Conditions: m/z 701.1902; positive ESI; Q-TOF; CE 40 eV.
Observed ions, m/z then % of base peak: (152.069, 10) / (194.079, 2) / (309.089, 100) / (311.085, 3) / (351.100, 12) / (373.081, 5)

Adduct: [2M+H]+
Formula: C14H17F3N2O3S
Fragments: 152.069 C6H9F3N+
Rdbe: 6
Smiles: CC(=O)N1CC(NS(=O)(=O)c2ccccc2)CCC1C(F)(F)F
